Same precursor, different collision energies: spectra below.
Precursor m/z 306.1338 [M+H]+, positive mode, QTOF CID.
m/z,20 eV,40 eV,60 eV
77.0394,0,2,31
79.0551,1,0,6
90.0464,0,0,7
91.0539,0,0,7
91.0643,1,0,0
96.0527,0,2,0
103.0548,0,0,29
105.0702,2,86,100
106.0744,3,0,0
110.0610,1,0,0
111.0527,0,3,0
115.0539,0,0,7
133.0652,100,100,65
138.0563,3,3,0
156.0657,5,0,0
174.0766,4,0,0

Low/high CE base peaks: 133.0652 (C9H9O+) / 105.0702 (C8H9+).
Q: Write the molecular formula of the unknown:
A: C16H19NO5
Q: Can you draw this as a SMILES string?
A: O=C(NC1CCOc2ccccc21)C1=CC(O)C(O)C(O)C1
Q: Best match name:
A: (3R,4S,5R)-N-(3,4-dihydro-2H-1-benzopyran-4-yl)-3,4,5-trihydroxycyclohex-1-ene-1-carboxamide
